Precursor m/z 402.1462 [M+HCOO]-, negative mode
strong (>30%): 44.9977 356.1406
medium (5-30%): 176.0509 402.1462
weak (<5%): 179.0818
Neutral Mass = 357.1489
Candidate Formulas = C22H19N3O2 (+0.8 ppm), C19H20FN3O3 (-2.4 ppm), C12H25FN3O6P (+4.2 ppm), C21H24ClNO2 (-4.4 ppm); 36 CHNOPSFCl formulas within 5 ppm
Formula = C19H20FN3O3
Precursor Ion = C20H21FN3O5-
Fragments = 356.1406 C19H19FN3O3-
Smiles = COc1ccccc1CNC(=O)NC1CC(=O)N(c2cccc(F)c2)C1
Instrument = Orbitrap ID-X
Collision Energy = NCE 15
